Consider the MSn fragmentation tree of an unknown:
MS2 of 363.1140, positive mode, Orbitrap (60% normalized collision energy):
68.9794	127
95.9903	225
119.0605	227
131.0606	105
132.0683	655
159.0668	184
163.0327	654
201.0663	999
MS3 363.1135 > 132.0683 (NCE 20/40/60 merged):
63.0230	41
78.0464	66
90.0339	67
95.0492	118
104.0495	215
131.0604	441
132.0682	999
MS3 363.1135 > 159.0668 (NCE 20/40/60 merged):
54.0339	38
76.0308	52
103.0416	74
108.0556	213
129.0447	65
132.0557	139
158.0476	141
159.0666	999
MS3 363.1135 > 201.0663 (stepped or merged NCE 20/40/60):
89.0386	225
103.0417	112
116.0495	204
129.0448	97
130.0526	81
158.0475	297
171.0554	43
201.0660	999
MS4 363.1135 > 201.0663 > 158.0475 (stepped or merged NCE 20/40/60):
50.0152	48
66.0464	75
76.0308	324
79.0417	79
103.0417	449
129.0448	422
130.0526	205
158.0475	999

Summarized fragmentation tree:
C17H15N8S+ -(C9H7N6S)-> C8H8N2+
Precursor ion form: [M+H]+. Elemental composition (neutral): C17H14N8S. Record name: c-Met inhibitor 1. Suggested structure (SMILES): Cn1cc(-c2ccc3nnc(Sc4ccc5nn(C)cc5c4)n3n2)cn1.
